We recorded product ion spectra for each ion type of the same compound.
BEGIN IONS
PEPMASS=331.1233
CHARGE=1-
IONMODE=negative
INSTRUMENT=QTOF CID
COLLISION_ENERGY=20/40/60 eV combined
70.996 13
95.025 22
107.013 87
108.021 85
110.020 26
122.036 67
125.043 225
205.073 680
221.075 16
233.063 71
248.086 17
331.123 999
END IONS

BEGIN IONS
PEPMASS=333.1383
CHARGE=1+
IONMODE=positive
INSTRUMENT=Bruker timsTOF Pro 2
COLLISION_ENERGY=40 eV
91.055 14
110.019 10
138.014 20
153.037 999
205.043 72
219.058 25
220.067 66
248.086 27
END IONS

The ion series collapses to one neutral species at 332.1306 from 331.1233 as [M-H]-, 332.1310 from 333.1383 as [M+H]+.
{"formula": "C16H20N4O2S", "fragments": "from the [M+H]+ precursor, 205.043 C10H9N2OS+; 153.037 C8H9OS+", "smiles": "CCc1sc(C(=O)Nc2cnn(CC(=O)NC3CC3)c2)cc1C"}
